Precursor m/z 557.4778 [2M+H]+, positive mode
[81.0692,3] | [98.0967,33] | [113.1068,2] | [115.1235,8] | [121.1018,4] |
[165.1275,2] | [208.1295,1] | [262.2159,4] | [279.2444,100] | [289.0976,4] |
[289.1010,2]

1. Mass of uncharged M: 278.2358
2. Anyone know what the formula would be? C17H30N2O
3. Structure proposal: C(C(=O)N1CCC(C)C(N)C1)C(C1CCC1)C1CCC1
4. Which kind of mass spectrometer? Bruker timsTOF Pro 2
5. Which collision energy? stepped 20/40/60 eV
6. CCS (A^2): 244.1
